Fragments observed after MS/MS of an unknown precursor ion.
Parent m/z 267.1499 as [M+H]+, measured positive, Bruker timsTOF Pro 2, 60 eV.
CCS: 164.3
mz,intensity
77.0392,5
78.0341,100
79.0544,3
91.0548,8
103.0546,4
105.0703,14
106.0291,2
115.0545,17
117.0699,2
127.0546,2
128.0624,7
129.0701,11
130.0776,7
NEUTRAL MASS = 266.1419
PRECURSOR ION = C17H19N2O+
FORMULA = C17H18N2O
RDBE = 10
SMILES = Cc1ccccc1C1CCN(C(=O)c2ccccn2)C1
